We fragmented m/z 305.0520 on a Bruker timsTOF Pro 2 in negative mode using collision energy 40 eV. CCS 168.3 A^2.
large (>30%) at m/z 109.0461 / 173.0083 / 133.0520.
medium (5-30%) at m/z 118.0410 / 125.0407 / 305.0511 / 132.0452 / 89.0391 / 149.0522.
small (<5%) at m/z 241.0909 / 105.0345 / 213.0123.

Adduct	[M-H]-
Candidate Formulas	C13H8F6N2 (+0.4 ppm), C11H5F3N8 (+1.1 ppm), C13H11FN4O2S (+2.0 ppm), C8H14N6O3S2 (+7.8 ppm), C13H8F2N4O3 (+9.2 ppm); 74 CHNOPSFCl formulas within 10 ppm
Formula	C13H11FN4O2S
Smiles	Cc1cc(F)cc(S(=O)(=O)Nc2nc3ccccn3n2)c1
